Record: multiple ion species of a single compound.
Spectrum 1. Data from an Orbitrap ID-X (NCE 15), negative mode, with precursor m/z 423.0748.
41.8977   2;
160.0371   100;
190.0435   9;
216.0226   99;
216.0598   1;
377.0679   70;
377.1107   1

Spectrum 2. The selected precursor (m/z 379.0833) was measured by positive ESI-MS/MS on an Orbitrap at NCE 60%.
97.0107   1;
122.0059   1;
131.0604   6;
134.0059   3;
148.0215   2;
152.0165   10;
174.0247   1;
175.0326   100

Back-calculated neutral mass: 378.0766 from 423.0748 as [M+HCOO]-; 378.0760 from 379.0833 as [M+H]+.
Q: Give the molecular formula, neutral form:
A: C17H13F3N4OS
Q: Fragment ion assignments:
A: from the [M+HCOO]- precursor, 377.0679 C17H12F3N4OS-
Q: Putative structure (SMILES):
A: O=C(NCc1nccnc1-c1ccsc1)Nc1ccc(C(F)(F)F)cc1
